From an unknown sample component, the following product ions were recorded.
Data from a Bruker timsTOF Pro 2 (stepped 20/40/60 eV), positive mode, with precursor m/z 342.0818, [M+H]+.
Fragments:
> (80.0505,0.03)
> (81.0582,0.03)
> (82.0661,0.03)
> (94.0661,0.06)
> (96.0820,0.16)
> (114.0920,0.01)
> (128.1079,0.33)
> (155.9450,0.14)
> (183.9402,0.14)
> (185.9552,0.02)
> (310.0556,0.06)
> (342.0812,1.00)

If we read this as [M+H]+, the neutral should be 342.0818 - 1.0073 = 341.0745 Da.
Elemental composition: C14H20BrN3O2, +1.9 ppm, RDBE 6.
Sub-formulas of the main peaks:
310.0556 C13H17BrN3O+, loss of methanol (CH4O)
183.9402 C6H3BrNO+, loss of C8H18N2O
155.9450 C5H3BrN+, loss of C9H18N2O2
128.1079 C7H14NO+, loss of C7H7BrN2O
96.0820 C6H10N+, loss of C8H11BrN2O2
Annotation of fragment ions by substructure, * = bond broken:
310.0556 *C1CC(CN(C)C(=O)c2cncc(Br)c2)N(C)C1
183.9402 *C(=O)c1cncc(Br)c1
155.9450 *c1cncc(Br)c1
128.1079 *CC1CC(OC)CN1C
Best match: 5-bromo-N-{[(2S,4S)-4-methoxy-1-methylpyrrolidin-2-yl]methyl}-N-methylpyridine-3-carboxamide (C14H20BrN3O2), SMILES C1(OC)CC(CN(C)C(=O)c2cncc(Br)c2)N(C)C1
The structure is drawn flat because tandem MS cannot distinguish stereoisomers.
